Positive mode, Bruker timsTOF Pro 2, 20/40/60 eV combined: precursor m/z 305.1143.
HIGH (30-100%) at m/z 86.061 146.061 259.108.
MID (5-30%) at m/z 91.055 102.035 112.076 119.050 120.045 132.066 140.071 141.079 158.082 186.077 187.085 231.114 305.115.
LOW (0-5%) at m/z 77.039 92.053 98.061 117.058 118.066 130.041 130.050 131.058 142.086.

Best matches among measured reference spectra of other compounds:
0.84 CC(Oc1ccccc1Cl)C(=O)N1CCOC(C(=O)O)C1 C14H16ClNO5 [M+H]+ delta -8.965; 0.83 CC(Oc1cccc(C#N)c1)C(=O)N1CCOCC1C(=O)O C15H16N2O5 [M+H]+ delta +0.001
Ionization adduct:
[M+H]+
Formulas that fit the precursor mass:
C10H17ClF4N4 (-2.5 ppm), C11H12F4N6 (+3.5 ppm), C15H16N2O5 (+3.6 ppm), C8H19ClF2N6S (+7.1 ppm), C16H17FN2OS (+8.1 ppm); 50 CHNOPSFCl formulas within 10 ppm
Neutral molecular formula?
C15H16N2O5
Neutral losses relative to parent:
CH2O2 (formic acid (or H2O + CO)) to 259.108
Which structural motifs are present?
carboxylic acid, amide, nitrile, benzene ring, morpholine
Resolved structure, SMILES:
CC(Oc1ccccc1C#N)C(=O)N1CCOC(C(=O)O)C1
